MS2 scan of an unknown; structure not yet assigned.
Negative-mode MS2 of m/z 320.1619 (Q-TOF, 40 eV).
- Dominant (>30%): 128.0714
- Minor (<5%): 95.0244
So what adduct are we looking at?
[M-H]-
Neutral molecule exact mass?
321.1689
Molecular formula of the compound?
C16H23N3O4
Anyone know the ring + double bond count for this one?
7
Does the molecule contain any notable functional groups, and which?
carboxylic acid, amide, pyrrolidine
So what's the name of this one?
1-[3-(3-cyclopentyl-1,2,4-oxadiazol-5-yl)propanoyl]-3-methylpyrrolidine-3-carboxylic acid
Give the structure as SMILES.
CC1(C(=O)O)CCN(C(=O)CCc2nc(C3CCCC3)no2)C1
